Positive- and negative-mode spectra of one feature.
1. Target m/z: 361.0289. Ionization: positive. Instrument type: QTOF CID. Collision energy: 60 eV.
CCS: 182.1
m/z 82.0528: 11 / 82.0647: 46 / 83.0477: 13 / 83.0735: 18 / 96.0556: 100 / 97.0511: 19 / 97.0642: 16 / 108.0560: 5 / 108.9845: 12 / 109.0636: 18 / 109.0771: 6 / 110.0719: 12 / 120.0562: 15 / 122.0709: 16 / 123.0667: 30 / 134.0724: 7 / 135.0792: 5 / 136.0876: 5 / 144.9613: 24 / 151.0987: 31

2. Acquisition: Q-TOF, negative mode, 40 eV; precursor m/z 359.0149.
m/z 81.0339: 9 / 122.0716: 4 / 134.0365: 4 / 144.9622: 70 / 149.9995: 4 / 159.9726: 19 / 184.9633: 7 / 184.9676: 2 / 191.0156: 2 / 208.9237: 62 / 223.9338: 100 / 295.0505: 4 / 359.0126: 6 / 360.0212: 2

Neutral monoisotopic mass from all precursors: 360.0216 from 361.0289 as [M+H]+; 360.0222 from 359.0149 as [M-H]-.
Formula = C13H14Cl2N4O2S
Fragments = from the [M-H]- precursor, 223.9338 C6H4Cl2NO2S-, 208.9237 C6H3Cl2O2S-, 144.9622 C6H3Cl2-, 122.0716 C6H8N3-
Smiles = O=S(=O)(c1cc(Cl)cc(Cl)c1)N1CCCC(c2nnc[nH]2)C1
